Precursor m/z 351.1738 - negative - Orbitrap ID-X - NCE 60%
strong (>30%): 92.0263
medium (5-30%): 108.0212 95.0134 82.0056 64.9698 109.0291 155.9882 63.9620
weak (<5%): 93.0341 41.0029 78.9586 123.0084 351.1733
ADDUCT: [M-H]-
CANDIDATE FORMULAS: C18H28N2O3S (-2.8 ppm), C16H27F3N2OS (+4.1 ppm), C14H30ClN4O2P (+4.5 ppm), C26H24O (-4.7 ppm); 25 CHNOPSFCl formulas within 5 ppm
FORMULA: C18H28N2O3S
FRAGMENTS: 155.9882 C6H4O3S-; 92.0263 C6H4O-; 64.9698 HO2S-
SMILES: CC1CCN(CCC2CCCN2S(=O)(=O)c2cccc(O)c2)CC1
